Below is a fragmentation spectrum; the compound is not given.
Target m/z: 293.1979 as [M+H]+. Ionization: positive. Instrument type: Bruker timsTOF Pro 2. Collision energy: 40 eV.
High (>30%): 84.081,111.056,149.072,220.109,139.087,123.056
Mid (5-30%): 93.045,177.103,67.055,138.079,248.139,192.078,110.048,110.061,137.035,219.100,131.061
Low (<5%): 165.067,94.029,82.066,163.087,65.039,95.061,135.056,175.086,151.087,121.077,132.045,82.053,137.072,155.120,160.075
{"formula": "C15H24N4O2", "groups": "urea, pyridine, piperidine", "smiles": "c1(OCC)cccc(NC2CCN(C(=O)NCC)CC2)n1"}
